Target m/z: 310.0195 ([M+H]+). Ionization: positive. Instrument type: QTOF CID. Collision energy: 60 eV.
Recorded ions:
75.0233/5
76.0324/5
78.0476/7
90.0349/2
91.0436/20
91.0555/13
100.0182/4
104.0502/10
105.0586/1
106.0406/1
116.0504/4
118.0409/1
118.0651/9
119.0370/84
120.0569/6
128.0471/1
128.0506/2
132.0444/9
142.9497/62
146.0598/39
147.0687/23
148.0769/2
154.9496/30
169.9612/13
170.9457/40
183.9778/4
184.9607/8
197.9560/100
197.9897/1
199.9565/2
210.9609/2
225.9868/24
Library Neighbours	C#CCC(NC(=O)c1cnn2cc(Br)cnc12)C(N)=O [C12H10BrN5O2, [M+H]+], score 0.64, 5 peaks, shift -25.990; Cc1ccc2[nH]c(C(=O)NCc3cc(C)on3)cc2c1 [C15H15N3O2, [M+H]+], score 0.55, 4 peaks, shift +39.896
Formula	C12H12BrN3O2
Fragments	197.9560 C7H5BrNO+; 170.9457 C6H4BrO+; 154.9496 C6H4Br+; 146.0598 C9H8NO+; 142.9497 C5H4Br+
Smiles	Cc1nnc(CN2CCOc3ccc(Br)cc32)o1
Name	6-bromo-4-[(5-methyl-1,3,4-oxadiazol-2-yl)methyl]-3,4-dihydro-2H-1,4-benzoxazine
